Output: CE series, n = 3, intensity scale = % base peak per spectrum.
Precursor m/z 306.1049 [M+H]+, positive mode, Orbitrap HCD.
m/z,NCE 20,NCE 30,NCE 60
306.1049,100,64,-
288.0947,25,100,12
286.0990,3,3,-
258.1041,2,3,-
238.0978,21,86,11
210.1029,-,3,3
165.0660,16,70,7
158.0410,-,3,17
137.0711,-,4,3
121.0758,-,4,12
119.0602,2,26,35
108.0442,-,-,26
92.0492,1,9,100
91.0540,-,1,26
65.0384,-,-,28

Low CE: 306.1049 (C15H14F2N3O2+) most intense. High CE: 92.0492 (C6H6N+) most intense.
1. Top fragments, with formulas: 288.0947 C15H12F2N3O+; 238.0978 C14H12N3O+; 158.0410 C7H6F2NO+; 121.0758 C7H9N2+; 119.0602 C7H7N2+; 108.0442 C6H6NO+; 92.0492 C6H6N+; 65.0384 C5H5+
2. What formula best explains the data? C15H13F2N3O2
3. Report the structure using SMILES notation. O=C(Nc1ccc(OC(F)F)cc1)c1cc2c(nn1)CCC2
